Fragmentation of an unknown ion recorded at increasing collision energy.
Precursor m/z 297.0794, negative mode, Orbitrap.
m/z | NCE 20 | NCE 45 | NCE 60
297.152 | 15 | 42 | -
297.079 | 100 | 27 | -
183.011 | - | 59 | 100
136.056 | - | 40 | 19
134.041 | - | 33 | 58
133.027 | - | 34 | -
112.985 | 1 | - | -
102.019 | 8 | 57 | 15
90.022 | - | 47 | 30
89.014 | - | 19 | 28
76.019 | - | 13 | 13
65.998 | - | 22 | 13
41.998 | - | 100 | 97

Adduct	[M-H]-
Formula	C15H11FN4O2
Smiles	O=C(c1ccc2n[nH]c(=O)n2c1)N1CCc2cc(F)ccc21
Name	6-(5-fluoro-2,3-dihydro-1H-indole-1-carbonyl)-2H,3H-[1,2,4]triazolo[4,3-a]pyridin-3-one
